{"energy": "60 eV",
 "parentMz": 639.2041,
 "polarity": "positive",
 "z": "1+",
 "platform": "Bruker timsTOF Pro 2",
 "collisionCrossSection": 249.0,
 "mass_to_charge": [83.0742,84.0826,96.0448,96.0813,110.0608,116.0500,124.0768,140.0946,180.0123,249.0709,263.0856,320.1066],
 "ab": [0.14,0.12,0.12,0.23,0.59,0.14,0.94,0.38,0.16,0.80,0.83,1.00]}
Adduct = [2M+H]+
Neutral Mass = 319.0991
Precursor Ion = C30H35N6O6S2+
Fragments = 320.1066 C15H18N3O3S+; 180.0123 C8H6NO2S+; 124.0768 C7H10NO+; 116.0500 C8H6N+; 110.0608 C6H8NO+; 96.0813 C6H10N+; 84.0826 C5H10N+; 83.0742 C5H9N+
Formula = C15H17N3O3S
Smiles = Cc1cc(S(=O)(=O)N2CCCC3C(=O)NCC32)ccc1C#N
Name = 4-{[(4aR,7aS)-5-oxo-octahydro-1H-pyrrolo[3,4-b]pyridin-1-yl]sulfonyl}-2-methylbenzonitrile
